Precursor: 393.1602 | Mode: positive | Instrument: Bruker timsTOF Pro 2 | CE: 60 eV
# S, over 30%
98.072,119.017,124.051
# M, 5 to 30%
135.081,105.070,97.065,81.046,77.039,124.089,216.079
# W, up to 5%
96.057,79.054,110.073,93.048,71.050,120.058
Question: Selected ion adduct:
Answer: [M+H]+
Question: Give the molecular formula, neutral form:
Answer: C18H24N4O4S
Question: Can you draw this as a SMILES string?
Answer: C(=O)(NCCc1ccc(OC)cc1)Nc1cc(C)nn1C1CCS(=O)(=O)C1
